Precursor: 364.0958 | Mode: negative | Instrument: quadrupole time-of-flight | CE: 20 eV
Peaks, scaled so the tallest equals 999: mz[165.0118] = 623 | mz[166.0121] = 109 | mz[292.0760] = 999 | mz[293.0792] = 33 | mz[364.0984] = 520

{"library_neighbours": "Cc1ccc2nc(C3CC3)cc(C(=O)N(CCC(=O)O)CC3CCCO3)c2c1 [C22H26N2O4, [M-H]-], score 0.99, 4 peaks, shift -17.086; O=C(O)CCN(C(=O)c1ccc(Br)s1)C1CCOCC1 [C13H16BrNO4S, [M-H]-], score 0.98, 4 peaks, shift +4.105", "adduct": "[M-H]-", "candidate_formulas": "C18H20ClNO5 (+0.2 ppm), C13H17F2N3O7 (-1.0 ppm), C9H13F6N7O2 (-1.1 ppm), C13H20FN3O6S (-7.1 ppm); 111 CHNOPSFCl formulas within 10 ppm", "formula": "C18H20ClNO5", "name": "3-[1-(5-chloro-3-methyl-1-benzofuran-2-yl)-N-(oxan-4-yl)formamido]propanoic acid", "smiles": "Cc1c(C(=O)N(CCC(=O)O)C2CCOCC2)oc2ccc(Cl)cc12"}
